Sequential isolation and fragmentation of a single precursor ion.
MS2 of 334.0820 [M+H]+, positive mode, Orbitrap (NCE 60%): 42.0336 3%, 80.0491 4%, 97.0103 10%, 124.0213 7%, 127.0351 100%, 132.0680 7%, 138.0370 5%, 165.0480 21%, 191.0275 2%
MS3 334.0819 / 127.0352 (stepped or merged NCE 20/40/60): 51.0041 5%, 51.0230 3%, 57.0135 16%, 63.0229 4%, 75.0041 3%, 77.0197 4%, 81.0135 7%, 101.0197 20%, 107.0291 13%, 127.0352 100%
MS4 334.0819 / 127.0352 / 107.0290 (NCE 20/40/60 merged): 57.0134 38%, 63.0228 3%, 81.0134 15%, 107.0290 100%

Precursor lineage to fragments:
C16H14F2N3OS+, minus C9H9N3OS gives C7H5F2+, minus FH gives C7H4F+
1. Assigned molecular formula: C16H13F2N3OS
2. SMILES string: c1c(-c2cccs2)nn(C)c1C(=O)NCc1ccc(F)cc1F
